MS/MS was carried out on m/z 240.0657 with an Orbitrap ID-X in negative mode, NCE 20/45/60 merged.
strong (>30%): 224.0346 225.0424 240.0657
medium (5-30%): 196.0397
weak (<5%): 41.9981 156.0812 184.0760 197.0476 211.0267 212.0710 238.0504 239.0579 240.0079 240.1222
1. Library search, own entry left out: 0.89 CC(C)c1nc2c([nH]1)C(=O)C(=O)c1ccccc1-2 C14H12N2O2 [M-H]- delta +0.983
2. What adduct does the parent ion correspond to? [M-H]-
3. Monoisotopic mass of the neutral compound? 241.0739
4. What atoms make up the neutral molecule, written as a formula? C14H11NO3
5. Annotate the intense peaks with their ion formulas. 225.0424 C13H7NO3-; 224.0346 C13H6NO3-; 196.0397 C12H6NO2-
6. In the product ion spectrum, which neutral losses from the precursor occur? CH3 (a methyl radical) to 225.0424
7. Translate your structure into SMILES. O=C1NC2=C(C(=O)C(=O)c3ccccc32)C1(C)C
